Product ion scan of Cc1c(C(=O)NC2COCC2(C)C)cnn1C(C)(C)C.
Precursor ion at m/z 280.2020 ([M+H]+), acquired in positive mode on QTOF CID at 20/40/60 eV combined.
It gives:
Major at m/z 109.0399 [C5H5N2O+] 224.1400 [C11H18N3O2+] 280.2027 [C15H26N3O2+].
Moderate at m/z 165.1030 [C9H13N2O+].
Minor at m/z 82.0288 [C4H4NO+] 108.0559 [C5H6N3+].
Ion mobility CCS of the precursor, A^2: 169.5
